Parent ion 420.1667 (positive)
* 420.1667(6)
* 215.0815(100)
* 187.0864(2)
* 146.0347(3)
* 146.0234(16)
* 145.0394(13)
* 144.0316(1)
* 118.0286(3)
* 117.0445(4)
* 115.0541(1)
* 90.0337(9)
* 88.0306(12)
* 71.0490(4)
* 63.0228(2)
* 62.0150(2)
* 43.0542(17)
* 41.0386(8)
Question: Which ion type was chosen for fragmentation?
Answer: [M+H]+
Question: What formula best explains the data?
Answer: C22H21N5O4
Question: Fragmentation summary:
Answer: 215.0815 C12H11N2O2+, 145.0394 C8H5N2O+, 117.0445 C7H5N2+, 90.0337 C6H4N+, 88.0306 C7H4+, 43.0542 C3H7+, 41.0386 C3H5+
Question: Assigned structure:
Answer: CC(C)c1nc(-c2ccc(C(=O)NCc3noc(COc4ccccc4)n3)cc2)no1
Question: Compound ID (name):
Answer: N-{[5-(PHENOXYMETHYL)-1,2,4-OXADIAZOL-3-YL]METHYL}-4-[5-(PROPAN-2-YL)-1,2,4-OXADIAZOL-3-YL]BENZAMIDE
Question: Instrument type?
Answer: Orbitrap ID-X, MSn scans merged into one pseudo-MS2
Question: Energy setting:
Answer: stepped or merged NCE 15/20/40/60
